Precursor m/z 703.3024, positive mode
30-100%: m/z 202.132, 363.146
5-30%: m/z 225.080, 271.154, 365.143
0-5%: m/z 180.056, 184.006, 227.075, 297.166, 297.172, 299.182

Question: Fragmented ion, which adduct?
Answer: [2M+Na]+
Question: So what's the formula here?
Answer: C15H24N4O3S
Question: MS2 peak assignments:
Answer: 363.146 C15H24N4NaO3S+; 225.080 C9H13N4OS+; 202.132 C10H17N3Na+
Question: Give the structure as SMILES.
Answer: Cc1cc(C)n(CC2CCCN2C(=O)CN2CCCS2(=O)=O)n1
Question: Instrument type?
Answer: Bruker timsTOF Pro 2
Question: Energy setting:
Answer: 60 eV
Question: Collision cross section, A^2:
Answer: 244.5
